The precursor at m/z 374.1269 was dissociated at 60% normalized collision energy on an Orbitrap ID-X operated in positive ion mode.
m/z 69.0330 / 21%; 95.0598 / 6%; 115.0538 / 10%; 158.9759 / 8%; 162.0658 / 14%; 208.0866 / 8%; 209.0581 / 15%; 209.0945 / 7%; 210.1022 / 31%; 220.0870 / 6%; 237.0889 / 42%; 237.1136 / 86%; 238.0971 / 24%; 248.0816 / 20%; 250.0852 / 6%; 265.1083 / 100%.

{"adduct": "[M+H]+", "candidate_formulas": "C11H20N9O2PS (-0.5 ppm), C14H25F2NO4S2 (+0.8 ppm), C12H20ClN9OS (-1.0 ppm), C7H20ClF4N9S (+2.5 ppm), C17H19N5O3S (-3.3 ppm); 50 CHNOPSFCl formulas within 5 ppm", "formula": "C17H19N5O3S", "rdbe": "11", "smiles": "CN(C)S(=O)(=O)N1CCc2c(nc3cc(-c4ccccc4)[nH]n3c2=O)C1", "name": "N~6~,N~6~-DIMETHYL-9-OXO-2-PHENYL-5,7,8,9-TETRAHYDROPYRAZOLO[1,5-A]PYRIDO[3,4-D]PYRIMIDINE-6(1H)-SULFONAMIDE"}
